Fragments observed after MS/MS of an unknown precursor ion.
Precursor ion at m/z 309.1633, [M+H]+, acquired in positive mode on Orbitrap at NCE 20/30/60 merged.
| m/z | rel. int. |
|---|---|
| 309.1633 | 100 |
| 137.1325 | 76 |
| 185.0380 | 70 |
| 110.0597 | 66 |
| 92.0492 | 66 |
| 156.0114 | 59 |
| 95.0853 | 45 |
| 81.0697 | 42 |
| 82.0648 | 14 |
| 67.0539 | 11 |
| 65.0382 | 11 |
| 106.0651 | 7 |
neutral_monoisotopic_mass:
308.1558
Elemental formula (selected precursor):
C16H25N2O2S+
Which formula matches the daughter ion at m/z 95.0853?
C7H11+
Which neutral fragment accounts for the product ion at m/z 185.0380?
C9H16
Candidate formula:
C16H24N2O2S
Any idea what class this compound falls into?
Benzene and substituted derivatives / Benzenesulfonamides
What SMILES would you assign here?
CC1(C)CC2CC(C)(CN2S(=O)(=O)c2cccc(N)c2)C1
Record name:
3-[(1,3,3-trimethyl-6-azabicyclo[3.2.1]oct-6-yl)sulfonyl]phenylamine
